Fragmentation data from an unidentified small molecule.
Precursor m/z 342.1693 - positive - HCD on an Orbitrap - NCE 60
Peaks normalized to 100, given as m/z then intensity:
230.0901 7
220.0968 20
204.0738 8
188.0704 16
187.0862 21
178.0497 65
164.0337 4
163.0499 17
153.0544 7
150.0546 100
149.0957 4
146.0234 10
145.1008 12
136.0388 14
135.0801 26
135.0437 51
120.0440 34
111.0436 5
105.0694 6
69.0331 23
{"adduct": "[M+H]+", "neutral_mass": "341.1627", "precursor_ion": "C20H24NO4+", "fragments": "220.0968 C12H14NO3+; 188.0704 C11H10NO2+; 178.0497 C9H8NO3+; 150.0546 C8H8NO2+; 135.0801 C9H11O+; 135.0437 C8H7O2+; 120.0440 C7H6NO+; 69.0331 C4H5O+", "formula": "C20H23NO4", "rdbe": "10", "groups": "ester, amide, methoxy, benzene ring", "smiles": "O=C(CCCOc1ccc(C)cc1C)Nc1cccc(C(=O)OC)c1"}
